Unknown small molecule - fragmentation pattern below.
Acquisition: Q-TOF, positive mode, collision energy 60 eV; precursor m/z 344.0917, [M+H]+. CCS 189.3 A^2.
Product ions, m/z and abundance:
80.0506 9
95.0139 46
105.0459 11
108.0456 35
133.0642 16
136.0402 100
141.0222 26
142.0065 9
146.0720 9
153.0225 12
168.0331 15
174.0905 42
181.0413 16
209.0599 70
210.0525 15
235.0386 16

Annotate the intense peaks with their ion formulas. 235.0386 C10H8ClN4O+; 136.0402 C7H6NO2+; 108.0456 C6H6NO+. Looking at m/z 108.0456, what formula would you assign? C6H6NO+. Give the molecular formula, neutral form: C16H14ClN5O2. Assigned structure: Cc1nc(-c2ccc(NC(=O)c3ccc(=O)n(C)c3)cc2Cl)n[nH]1.
